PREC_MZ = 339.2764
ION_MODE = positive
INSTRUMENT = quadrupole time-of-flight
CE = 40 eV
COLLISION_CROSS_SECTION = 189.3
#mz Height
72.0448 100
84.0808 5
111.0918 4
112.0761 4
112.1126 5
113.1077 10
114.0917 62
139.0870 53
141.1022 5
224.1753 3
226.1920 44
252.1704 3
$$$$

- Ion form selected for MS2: [M+H]+
- Give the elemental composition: C18H34N4O2
- Structural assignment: CCN(C(=O)N1CCN(C(C)C(=O)N2CCCCC2)CC1)C(C)C
